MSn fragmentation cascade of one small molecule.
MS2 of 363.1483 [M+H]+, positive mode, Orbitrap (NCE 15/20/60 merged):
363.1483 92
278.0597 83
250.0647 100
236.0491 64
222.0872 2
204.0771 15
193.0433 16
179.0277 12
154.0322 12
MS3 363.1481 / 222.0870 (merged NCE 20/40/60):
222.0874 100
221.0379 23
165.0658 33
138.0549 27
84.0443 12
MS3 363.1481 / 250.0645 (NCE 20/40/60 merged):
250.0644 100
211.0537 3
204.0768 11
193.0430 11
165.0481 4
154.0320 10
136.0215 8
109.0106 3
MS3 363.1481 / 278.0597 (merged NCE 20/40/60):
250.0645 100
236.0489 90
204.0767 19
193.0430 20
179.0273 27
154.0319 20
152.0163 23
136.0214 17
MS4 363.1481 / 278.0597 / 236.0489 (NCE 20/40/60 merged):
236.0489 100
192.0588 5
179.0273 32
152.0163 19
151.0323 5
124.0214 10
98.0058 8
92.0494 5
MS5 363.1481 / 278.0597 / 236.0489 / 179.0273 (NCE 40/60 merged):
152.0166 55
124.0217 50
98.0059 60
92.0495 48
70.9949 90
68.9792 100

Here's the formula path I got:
C17H23N4O3S+, minus C6H11NO gives C11H12N3O2S+
C17H23N4O3S+, minus C5H11N gives C12H12N3O3S+, minus C2H2O gives C10H10N3O2S+, minus C2H3NO gives C8H7N2OS+
{"formula": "C17H22N4O3S", "smiles": "Cc1cnc2c(c1SCC(=O)NC1CCCC1)c(=O)n(C)c(=O)n2C"}
